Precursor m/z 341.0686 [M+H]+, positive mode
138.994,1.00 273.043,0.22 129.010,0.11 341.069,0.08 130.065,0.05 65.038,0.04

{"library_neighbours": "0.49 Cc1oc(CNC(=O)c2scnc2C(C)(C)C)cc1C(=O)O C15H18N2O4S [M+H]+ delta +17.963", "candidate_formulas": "C18H13ClN2O3 (-0.4 ppm), C11H13ClN8OS (-2.4 ppm), C10H16F4O6S (+2.8 ppm), C10H10FN8O3P (+4.6 ppm); 54 CHNOPSFCl formulas within 5 ppm", "formula": "C18H13ClN2O3", "precursor_ion": "C18H14ClN2O3+", "fragments": "273.043 C14H10ClN2O2+; 138.994 C7H4ClO+; 65.038 C5H5+", "rdbe": "13", "groups": "amide; benzene ring; furan; aryl chloride", "smiles": "O=C(c1cccc(Cl)c1)N1N=C(c2ccco2)CC1c1ccco1", "instrument": "Orbitrap ID-X", "collision_energy": "merged NCE 20/30/60"}
